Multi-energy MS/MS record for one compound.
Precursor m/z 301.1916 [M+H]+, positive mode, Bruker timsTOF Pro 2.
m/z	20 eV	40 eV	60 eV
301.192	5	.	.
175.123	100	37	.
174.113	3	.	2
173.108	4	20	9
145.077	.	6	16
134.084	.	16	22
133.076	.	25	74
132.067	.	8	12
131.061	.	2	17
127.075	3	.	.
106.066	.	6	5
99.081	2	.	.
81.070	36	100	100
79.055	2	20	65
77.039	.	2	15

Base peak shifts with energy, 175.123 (C11H15N2+) first, then 81.070 (C6H9+) at the top of the ramp.
{"fragments": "175.123 C11H15N2+, 173.108 C11H13N2+, 145.077 C9H9N2+, 134.084 C8H10N2+, 133.076 C8H9N2+, 132.067 C8H8N2+, 131.061 C8H7N2+, 81.070 C6H9+", "formula": "C18H24N2O2", "name": "4-(4-cyclopropyl-1,2,3,4-tetrahydroquinoxaline-1-carbonyl)cyclohexan-1-ol", "smiles": "O=C(C1CCC(O)CC1)N1CCN(C2CC2)c2ccccc21"}
